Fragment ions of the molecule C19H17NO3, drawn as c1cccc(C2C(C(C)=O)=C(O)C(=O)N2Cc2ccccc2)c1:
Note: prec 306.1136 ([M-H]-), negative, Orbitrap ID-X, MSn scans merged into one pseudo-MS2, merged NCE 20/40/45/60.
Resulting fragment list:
S (above 30% of base peak) at m/z 145.0654 [C10H9O-], 306.1125 [C19H16NO3-].
M (5-30%) at m/z 41.0031 [C2HO-], 41.9983 [CNO-], 117.0706 [C9H9-], 130.0420 [C9H6O-], 131.0498 [C9H7O-], 200.0348 [C11H6NO3-].
W (below 5%) at m/z 103.0553 [C8H7-], 143.0501 [C10H7O-], 173.0599 [C11H9O2-].
